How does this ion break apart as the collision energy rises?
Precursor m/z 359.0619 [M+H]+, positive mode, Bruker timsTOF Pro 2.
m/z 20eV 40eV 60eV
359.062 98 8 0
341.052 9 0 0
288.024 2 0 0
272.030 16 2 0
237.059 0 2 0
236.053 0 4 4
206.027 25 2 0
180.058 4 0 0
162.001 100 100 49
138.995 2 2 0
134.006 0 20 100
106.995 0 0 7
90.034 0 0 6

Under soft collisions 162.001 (C8H4NOS+) leads; under hard collisions 134.006 (C7H4NS+) leads.
Fragments	206.027 C10H8NO2S+; 162.001 C8H4NOS+; 134.006 C7H4NS+
Formula	C18H15ClN2O2S
Smiles	C(=O)(c1ccc2ncsc2c1)N1CCOC(c2ccccc2Cl)C1
